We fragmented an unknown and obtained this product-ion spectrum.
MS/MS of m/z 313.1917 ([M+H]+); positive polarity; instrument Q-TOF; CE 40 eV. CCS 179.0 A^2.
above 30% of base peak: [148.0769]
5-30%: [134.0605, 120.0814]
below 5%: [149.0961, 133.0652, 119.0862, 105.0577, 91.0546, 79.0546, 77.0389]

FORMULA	C19H24N2O2
NAME	4-(dimethylamino)-N-[2-(2-methoxy-5-methylphenyl)ethyl]benzamide
SMILES	COc1ccc(C)cc1CCNC(=O)c1ccc(N(C)C)cc1
